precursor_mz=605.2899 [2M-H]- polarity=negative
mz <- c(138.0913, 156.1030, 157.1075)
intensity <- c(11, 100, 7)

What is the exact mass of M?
303.1471
Give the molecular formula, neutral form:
C17H21NO4
Label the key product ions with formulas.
156.1030 C8H14NO2-, 138.0913 C8H12NO-
Annotation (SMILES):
O=C(O)CCC1CCCCN1C(=O)C1COc2ccccc21
What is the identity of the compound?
3-[1-(2,3-dihydro-1-benzofuran-3-carbonyl)piperidin-2-yl]propanoic acid
Instrument:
Bruker timsTOF Pro 2
Which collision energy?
60 eV
CCS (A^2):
235.4
